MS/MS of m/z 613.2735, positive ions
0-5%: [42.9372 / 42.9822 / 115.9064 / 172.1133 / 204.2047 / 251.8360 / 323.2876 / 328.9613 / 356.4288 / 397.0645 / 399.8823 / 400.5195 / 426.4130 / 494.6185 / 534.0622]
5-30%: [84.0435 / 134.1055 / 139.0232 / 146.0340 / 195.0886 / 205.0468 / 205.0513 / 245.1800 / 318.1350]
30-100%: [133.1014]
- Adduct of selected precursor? [2M+Na]+
- What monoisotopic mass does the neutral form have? 295.1420
- From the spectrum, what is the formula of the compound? C15H21NO5
- SMILES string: COc1ccc(OCC(=O)NC(CC(C)C)C(=O)O)cc1
- MS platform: Bruker timsTOF Pro 2
- Which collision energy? 60 eV
- CCS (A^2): 250.3
